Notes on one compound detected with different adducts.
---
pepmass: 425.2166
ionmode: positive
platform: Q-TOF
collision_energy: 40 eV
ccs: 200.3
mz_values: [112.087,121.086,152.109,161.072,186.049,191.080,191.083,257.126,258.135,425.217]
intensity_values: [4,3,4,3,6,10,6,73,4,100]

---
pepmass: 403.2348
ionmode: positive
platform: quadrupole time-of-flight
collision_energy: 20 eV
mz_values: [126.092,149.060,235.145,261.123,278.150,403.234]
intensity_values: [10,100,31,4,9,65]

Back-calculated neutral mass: 402.2274 from 425.2166 as [M+Na]+, 402.2275 from 403.2348 as [M+H]+.
FORMULA: C21H30N4O4
FRAGMENTS: from the [M+Na]+ precursor, 258.135 C13H19N2NaO2+, 257.126 C13H18N2NaO2+, 191.080 C8H12N2NaO2+, 152.109 C9H14NO+, 112.087 C5H10N3+
SMILES: CCCN1CC(NC(=O)N2CCN(C(=O)c3ccc(C)c(OC)c3)CC2)CC1=O
